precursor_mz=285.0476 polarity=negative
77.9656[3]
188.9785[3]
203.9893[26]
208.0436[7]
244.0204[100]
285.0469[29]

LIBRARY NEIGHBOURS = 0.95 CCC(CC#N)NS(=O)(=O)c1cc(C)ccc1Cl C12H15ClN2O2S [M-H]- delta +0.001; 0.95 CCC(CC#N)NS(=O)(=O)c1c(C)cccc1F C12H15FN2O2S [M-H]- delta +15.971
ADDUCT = [M-H]-
FORMULA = C12H15ClN2O2S
FRAGMENTS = 244.0204 C10H11ClNO2S-; 208.0436 C10H10NO2S-; 203.9893 C7H7ClNO2S-; 188.9785 C7H6ClO2S-
RDBE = 6
SMILES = CCC(CC#N)NS(=O)(=O)c1ccc(C)cc1Cl
INSTRUMENT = Bruker timsTOF Pro 2
COLLISION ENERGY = stepped 20/40/60 eV
CCS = 160.5
